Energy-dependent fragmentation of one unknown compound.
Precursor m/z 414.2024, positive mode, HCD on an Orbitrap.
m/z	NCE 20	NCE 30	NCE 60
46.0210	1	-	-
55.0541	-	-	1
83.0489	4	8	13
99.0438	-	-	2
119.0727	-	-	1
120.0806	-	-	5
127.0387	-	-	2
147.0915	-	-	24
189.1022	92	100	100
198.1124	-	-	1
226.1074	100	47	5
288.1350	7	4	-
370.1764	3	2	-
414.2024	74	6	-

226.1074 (C11H16NO4+) rules the low-energy spectrum, and 189.1022 (C11H13N2O+) rules the high-energy one.
1. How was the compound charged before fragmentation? [M+H]+
2. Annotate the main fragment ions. 226.1074 C11H16NO4+, 189.1022 C11H13N2O+, 147.0915 C9H11N2+, 83.0489 C5H7O+
3. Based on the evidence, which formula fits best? C22H27N3O5
4. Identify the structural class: Azaspirodecane derivatives
5. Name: 1-(1-ACETYL-2,3-DIHYDRO-1H-INDOL-5-YL)-4-{1,4-DIOXA-8-AZASPIRO[4.5]DECANE-8-CARBONYL}PYRROLIDIN-2-ONE
6. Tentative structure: C1C(C(=O)N2CCC3(CC2)OCCO3)CC(=O)N1c1ccc2c(c1)CCN2C(C)=O
